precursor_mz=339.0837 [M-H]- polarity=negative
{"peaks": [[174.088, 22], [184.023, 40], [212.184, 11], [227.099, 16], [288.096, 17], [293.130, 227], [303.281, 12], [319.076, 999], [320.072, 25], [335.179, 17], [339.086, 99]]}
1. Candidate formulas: C20H14F2O3 (-0.4 ppm), C15H15ClF2N4O (+2.2 ppm), C12H21ClF4O2S (+6.7 ppm), C11H19F2N4O2PS (-7.2 ppm), C18H11F3N4 (-7.7 ppm); 95 CHNOPSFCl formulas within 10 ppm
2. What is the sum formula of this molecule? C15H15ClF2N4O
3. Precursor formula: C15H14ClF2N4O-
4. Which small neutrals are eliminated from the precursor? FH (hydrogen fluoride) to 319.076
5. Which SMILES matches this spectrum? Cc1nc(C2CCCCN2C(=O)c2ccc(F)c(Cl)c2F)n[nH]1
6. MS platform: Bruker timsTOF Pro 2
7. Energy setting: stepped 20/40/60 eV
8. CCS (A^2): 186.6
